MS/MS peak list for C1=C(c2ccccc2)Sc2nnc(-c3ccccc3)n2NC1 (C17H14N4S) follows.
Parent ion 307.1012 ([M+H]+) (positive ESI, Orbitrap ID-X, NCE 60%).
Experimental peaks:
77.038 77 C6H5+
95.049 52
103.054 47 C8H7+
104.049 75
105.045 24
115.054 100 C9H7+
120.068 16
130.065 72 C9H8N+
162.037 25 C9H8NS+
177.036 20 C8H7N3S+
178.043 45 C8H8N3S+
216.047 62 C10H8N4S+
